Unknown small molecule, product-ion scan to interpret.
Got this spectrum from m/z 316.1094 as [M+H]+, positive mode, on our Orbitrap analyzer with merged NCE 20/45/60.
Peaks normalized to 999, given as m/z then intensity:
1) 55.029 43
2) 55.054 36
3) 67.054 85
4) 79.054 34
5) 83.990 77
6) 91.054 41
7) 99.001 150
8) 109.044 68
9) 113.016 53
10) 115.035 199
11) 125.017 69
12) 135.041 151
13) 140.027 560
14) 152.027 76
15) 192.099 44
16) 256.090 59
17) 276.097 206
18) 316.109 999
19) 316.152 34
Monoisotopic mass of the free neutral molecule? 315.1017. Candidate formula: C14H16F3N3S. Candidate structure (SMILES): Cc1nsc(N2CCC(C(F)(F)F)C3(CCC3)C2)c1C#N.
